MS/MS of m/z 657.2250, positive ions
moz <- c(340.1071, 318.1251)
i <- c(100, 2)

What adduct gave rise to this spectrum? [2M+Na]+
Exact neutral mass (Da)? 317.1176
Identify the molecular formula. C16H16FN3O3
Which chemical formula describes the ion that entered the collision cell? C32H32F2N6NaO6+
Instrument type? Bruker timsTOF Pro 2
CE: 20/40/60 eV combined
CCS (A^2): 252.9
